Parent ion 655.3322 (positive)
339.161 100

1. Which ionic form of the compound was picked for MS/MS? [2M+Na]+
2. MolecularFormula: C14H22F2N4O2
3. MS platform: Bruker timsTOF Pro 2
4. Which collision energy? 20 eV
5. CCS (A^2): 246.0
